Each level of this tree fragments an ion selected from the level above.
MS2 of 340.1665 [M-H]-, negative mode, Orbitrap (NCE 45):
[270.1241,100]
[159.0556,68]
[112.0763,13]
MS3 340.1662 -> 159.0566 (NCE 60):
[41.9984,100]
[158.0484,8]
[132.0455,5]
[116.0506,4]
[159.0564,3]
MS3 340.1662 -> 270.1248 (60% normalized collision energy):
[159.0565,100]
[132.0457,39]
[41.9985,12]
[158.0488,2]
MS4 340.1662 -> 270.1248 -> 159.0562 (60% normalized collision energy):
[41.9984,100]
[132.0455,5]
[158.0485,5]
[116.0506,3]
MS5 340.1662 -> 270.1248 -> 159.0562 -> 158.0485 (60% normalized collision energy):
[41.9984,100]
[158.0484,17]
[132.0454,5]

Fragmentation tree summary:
C19H22N3O3- -(C10H15NO2)-> C9H7N2O-
C19H22N3O3- -(C4H6O)-> C15H16N3O2- -(C6H9NO)-> C9H7N2O- -(H)-> C9H6N2O-
- From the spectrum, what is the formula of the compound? C19H23N3O3
- Canonical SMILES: CCCC(=O)N1CCCC(C(=O)Nc2cccc3c(=O)[nH]ccc23)C1
